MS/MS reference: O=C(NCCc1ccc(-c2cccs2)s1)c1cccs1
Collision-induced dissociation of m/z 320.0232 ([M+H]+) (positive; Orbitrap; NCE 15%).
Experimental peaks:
ProductMz | 110.9897 | 128.0162 | 193.0138 | 302.9962 | 320.0228
Intensity | 92 | 24 | 100 | 5 | 52
